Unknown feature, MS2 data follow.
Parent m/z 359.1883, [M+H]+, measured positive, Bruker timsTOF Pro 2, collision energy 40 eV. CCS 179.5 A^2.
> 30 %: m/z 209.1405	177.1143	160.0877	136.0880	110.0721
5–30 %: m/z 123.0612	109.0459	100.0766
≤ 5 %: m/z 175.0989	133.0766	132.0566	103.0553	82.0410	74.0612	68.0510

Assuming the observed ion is [M+H]+, M is 359.1883 - 1.0073 = 358.1810 Da.
Taking C19H23FN4O2 from the 62 candidates at 10 ppm (+1.4 ppm error, RDBE 10).
Working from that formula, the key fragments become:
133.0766 C8H9N2+, loss of C11H15FN2O2
123.0612 C8H8F+, loss of C11H16N4O2
109.0459 C7H6F+, loss of C12H18N4O2; fluorobenzyl
100.0766 C5H10NO+, loss of C14H14FN3O
74.0612 C3H8NO+, loss of C16H16FN3O
Structural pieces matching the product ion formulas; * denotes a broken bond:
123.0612 *CCc1ccc(F)cc1
109.0459 *Cc1ccc(F)cc1
100.0766 *C1CC(OC)CN1*
Best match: COC1CC(c2nc(C3CC3)n[nH]2)N(C(=O)CCc2ccc(F)cc2)C1 [C19H23FN4O2]
